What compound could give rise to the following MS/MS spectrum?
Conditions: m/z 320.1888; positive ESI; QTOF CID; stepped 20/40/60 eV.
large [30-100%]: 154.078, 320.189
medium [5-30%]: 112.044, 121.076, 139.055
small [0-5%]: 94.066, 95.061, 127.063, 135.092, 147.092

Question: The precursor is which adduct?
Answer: [M+H]+
Question: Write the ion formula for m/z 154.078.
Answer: C7H9FN3+
Question: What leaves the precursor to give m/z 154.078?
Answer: C9H14N2O
Question: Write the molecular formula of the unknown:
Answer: C16H22FN5O
Question: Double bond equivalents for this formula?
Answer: 8
Question: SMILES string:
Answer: C1C(COC)C(c2cnn(C)c2)CN1c1ncnc(CC)c1F
Question: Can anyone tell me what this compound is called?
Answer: 4-ethyl-5-fluoro-6-[(3S,4R)-3-(methoxymethyl)-4-(1-methyl-1H-pyrazol-4-yl)pyrrolidin-1-yl]pyrimidine
